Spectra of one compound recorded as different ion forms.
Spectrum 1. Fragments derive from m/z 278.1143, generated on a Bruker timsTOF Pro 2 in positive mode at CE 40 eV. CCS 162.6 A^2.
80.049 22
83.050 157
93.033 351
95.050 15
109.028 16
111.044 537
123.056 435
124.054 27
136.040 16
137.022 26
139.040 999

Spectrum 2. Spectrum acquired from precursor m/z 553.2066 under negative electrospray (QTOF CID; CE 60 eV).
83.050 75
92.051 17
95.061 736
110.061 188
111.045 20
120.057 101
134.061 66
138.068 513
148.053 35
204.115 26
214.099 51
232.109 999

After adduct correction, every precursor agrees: 277.1070 from 278.1143 as [M+H]+; 277.1069 from 553.2066 as [2M-H]-.
{"formula": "C13H15N3O4", "fragments": "from the [2M-H]- precursor, 232.109 C12H14N3O2-; 138.068 C6H8N3O-; 120.057 C6H6N3-; 110.061 C6H8NO-; 95.061 C5H7N2-", "smiles": "c1(C)cc(CNC(=O)c2cc(CC)[nH]n2)oc1C(=O)O"}
